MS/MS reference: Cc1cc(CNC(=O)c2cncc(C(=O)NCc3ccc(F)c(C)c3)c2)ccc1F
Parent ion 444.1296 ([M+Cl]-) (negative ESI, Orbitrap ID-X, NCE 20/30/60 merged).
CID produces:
444.128;999 408.151;693 [C23H20F2N3O2-] 243.092;114 121.040;75 [C6H5N2O-]
